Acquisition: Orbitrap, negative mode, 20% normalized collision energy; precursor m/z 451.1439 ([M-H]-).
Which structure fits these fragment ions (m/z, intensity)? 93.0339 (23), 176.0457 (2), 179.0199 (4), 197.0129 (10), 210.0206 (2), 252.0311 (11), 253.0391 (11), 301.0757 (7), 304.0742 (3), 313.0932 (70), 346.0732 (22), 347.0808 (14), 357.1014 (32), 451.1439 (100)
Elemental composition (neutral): C23H24N4O4S. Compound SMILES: Cn1c(=O)[nH]c(=O)c2c1nc(SCCc1ccccc1)n2CC(O)COc1ccccc1.
